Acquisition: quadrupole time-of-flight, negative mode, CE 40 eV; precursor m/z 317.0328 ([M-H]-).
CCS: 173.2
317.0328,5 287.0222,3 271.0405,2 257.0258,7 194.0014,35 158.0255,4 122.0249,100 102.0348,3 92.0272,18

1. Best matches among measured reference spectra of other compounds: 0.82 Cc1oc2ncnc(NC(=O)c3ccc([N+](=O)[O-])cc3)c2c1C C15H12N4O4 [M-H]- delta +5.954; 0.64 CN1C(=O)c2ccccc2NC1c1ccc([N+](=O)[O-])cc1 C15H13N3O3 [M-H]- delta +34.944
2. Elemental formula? C15H11ClN2O4
3. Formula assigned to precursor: C15H10ClN2O4-
4. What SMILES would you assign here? O=C(Nc1cc(Cl)cc2c1OCC2)c1ccc([N+](=O)[O-])cc1
